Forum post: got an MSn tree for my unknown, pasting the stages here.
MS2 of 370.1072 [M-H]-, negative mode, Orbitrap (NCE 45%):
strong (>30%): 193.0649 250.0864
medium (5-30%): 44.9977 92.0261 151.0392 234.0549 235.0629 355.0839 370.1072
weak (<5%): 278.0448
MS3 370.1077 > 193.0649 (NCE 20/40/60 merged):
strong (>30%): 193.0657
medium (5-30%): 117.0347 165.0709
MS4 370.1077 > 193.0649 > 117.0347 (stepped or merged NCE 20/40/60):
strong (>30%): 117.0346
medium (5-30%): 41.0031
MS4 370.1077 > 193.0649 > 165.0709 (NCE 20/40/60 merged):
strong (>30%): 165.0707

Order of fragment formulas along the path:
C23H16NO4- -(C9H7NO3)-> C14H9O- -(C6H4)-> C8H5O-
C23H16NO4- -(C9H7NO3)-> C14H9O- -(CO)-> C13H9-
1. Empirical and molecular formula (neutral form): C23H17NO4
2. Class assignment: Phenylpropanoids and polyketides / Isoflavonoids
3. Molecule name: 3-methoxy-N-(4-oxo-3-phenyl-4H-chromen-2-yl)benzamide
4. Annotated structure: COc1cccc(C(=O)Nc2oc3ccccc3c(=O)c2-c2ccccc2)c1
